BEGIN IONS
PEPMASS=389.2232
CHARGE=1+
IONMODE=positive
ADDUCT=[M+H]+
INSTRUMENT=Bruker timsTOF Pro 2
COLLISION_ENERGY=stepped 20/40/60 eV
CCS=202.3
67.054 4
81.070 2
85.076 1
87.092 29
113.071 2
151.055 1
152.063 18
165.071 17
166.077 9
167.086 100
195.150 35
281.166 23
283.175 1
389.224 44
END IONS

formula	C25H28N2O2
smiles	O=C(C(c1ccccc1)c1ccccc1)N1CCN(C(=O)CC2C=CCC2)CC1
name	1-{4-[2-(cyclopent-2-en-1-yl)acetyl]piperazin-1-yl}-2,2-diphenylethan-1-one
